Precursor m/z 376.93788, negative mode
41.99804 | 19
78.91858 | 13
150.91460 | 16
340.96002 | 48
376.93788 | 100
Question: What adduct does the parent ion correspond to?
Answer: [M+Cl]-
Question: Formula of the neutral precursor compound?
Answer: C12H11BrN2O3S
Question: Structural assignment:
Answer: O=C(NCCNC(=O)c1cccs1)c1ccc(Br)o1
Question: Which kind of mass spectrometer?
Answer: Orbitrap ID-X
Question: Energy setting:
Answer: merged NCE 15/20/60
